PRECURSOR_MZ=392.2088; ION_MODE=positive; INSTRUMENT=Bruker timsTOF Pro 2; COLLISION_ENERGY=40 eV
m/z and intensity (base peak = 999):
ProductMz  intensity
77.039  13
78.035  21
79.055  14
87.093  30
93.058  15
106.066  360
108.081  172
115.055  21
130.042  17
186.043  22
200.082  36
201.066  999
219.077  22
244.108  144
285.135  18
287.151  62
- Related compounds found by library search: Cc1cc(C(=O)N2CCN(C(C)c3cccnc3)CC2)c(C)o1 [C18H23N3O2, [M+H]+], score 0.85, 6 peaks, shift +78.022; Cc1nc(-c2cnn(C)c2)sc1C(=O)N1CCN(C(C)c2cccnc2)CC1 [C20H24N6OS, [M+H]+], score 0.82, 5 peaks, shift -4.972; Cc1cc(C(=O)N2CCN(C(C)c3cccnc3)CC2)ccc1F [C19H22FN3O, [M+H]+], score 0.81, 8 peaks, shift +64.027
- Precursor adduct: [M+H]+
- neutral_monoisotopic_mass: 391.2008
- Candidate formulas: C22H25N5O2 (+1.8 ppm), C16H27F2N5O4 (-4.1 ppm), C19H29N5O2S (-6.8 ppm), C22H30FNO2S (+8.7 ppm); 64 CHNOPSFCl formulas within 10 ppm
- Based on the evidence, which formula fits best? C22H25N5O2
- Deduced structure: COc1ccccc1-c1cc(C(=O)N2CCN(C(C)c3cccnc3)CC2)[nH]n1
- Compound: 1-[3-(2-methoxyphenyl)-1H-pyrazole-5-carbonyl]-4-[1-(pyridin-3-yl)ethyl]piperazine
